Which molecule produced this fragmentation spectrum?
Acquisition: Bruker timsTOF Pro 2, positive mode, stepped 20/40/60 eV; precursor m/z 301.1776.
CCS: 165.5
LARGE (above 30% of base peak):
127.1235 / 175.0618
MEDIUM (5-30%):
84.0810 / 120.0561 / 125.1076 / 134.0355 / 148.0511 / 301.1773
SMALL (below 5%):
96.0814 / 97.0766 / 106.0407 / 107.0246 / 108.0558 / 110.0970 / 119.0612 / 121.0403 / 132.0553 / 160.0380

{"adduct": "[M+H]+", "formula": "C15H20N6O", "smiles": "Cn1cc(-c2n[nH]cc2C(=O)N2CCN3CCCC3C2)cn1"}
